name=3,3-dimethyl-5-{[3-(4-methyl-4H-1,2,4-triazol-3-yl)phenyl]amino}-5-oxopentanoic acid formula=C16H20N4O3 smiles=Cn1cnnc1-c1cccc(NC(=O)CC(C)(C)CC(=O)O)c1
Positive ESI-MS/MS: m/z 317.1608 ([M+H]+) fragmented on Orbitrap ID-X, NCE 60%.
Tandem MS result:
MINOR, below 5%	59.0491 [C3H7O+]	69.0698 [C5H9+]	73.0647 [C4H9O+]	159.0791 [C9H9N3+]	174.0901 [C9H10N4+]	176.0819	243.0879	257.1397 [C14H17N4O+]
INTERMEDIATE, 5-30%	55.0542 [C4H7+]	158.0712 [C9H8N3+]	199.0979 [C11H11N4+]	215.0929 [C11H11N4O+]	217.1085 [C11H13N4O+]	239.1293 [C14H15N4+]	271.1556 [C15H19N4O+]	299.1506 [C16H19N4O2+]
DOMINANT, above 30% of base peak	83.0490 [C5H7O+]	175.0979 [C9H11N4+]	201.0771 [C10H9N4O+]
